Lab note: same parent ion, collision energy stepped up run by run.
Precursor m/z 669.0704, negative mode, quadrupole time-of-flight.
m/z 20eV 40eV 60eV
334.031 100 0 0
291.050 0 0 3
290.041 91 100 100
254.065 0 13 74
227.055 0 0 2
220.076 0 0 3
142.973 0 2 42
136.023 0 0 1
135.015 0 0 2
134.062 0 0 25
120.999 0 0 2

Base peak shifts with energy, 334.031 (C16H13ClNO3S-) first, then 290.041 (C15H13ClNOS-) at the top of the ramp.
1. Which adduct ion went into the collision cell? [2M-H]-
2. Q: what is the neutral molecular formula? C16H14ClNO3S
3. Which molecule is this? 2-(3-{2-chloro-4H,5H,6H,7H-thieno[3,2-c]pyridine-5-carbonyl}phenyl)acetic acid
4. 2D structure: O=C(O)Cc1cccc(C(=O)N2CCc3sc(Cl)cc3C2)c1
